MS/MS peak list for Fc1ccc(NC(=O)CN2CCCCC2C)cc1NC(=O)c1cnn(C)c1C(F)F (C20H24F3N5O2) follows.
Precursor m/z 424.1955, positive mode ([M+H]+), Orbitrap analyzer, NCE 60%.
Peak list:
Ion m/z:
44.049, 55.054, 84.081, 112.112
RelativeIntensity:
203, 102, 50, 1000
ion:
C2H6N+, C4H7+, C5H10N+, C7H14N+
